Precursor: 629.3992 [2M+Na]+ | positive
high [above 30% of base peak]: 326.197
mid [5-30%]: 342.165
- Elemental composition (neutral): C16H25N5O
- MS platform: Bruker timsTOF Pro 2
- Which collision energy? 20/40/60 eV combined
- Collision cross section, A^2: 238.3
